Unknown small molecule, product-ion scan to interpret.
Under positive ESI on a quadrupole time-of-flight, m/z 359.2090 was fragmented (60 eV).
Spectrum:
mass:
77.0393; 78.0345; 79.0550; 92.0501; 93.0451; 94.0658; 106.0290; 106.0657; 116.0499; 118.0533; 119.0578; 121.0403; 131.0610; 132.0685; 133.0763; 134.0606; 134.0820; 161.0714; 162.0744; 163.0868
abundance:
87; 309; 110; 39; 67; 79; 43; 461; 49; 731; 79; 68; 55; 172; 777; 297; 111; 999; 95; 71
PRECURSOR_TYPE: [M+H]+. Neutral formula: C19H26N4O3. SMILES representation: C1(C2CCC(C(N)=O)O2)CCN(C(=O)c2ccc(NC3CC3)nc2)CC1. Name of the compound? (2R,5S)-5-{1-[6-(cyclopropylamino)pyridine-3-carbonyl]piperidin-4-yl}oxolane-2-carboxamide.
